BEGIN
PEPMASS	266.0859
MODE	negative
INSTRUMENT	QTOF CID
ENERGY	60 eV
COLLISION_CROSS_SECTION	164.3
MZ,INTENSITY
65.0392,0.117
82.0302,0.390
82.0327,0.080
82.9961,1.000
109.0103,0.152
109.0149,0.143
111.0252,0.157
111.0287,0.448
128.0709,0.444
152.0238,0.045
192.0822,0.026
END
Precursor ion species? [M-H]-. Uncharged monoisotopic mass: 267.0929. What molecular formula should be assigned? C13H17NO3S. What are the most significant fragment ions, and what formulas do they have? 128.0709 C6H10NO2-, 111.0287 C6H7S-, 109.0103 C6H5S-, 82.9961 C4H3S-, 82.0302 C4H4NO-. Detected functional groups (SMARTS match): carboxylic acid; amide; piperidine; thiophene. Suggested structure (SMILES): O=C(O)C1CCCN(C(=O)CCc2cccs2)C1.
